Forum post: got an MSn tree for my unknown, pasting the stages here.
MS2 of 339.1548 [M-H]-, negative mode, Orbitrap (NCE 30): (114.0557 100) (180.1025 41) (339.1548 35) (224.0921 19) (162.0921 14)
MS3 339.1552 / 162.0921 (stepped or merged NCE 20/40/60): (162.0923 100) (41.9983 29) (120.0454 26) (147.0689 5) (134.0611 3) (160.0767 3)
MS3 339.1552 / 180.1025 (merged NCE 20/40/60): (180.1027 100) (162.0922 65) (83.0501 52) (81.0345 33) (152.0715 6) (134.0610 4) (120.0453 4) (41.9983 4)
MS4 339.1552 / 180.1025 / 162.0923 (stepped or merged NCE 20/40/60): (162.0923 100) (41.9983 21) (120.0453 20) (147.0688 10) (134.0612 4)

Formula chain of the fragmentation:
C16H23N2O6-, minus C6H11NO5 gives C10H12NO-
C16H23N2O6-, minus C6H9NO4 gives C10H14NO2-, minus H2O gives C10H12NO-
FORMULA: C16H24N2O6
SMILES: O=C(O)C1CCCN1C(=O)CCCCC(=O)N1CCCC1C(=O)O
NAME: Miridesap
